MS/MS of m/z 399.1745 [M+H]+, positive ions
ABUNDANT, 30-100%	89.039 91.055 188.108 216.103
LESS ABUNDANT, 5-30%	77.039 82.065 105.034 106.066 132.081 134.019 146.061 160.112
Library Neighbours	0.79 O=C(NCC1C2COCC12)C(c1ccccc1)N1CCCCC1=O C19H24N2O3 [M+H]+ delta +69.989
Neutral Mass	398.1664
Formula	C22H26N2O3S
Fragments	216.103 C13H14NO2+, 188.108 C12H14NO+, 91.055 C7H7+
Groups	amide, lactam, benzene ring, thiophene
Smiles	CC1(CNC(=O)c2ccc(CN3CCCCC3=O)cc2)OCCc2sccc21
Instrument	Bruker timsTOF Pro 2
Collision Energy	60 eV
Ccs	202.1
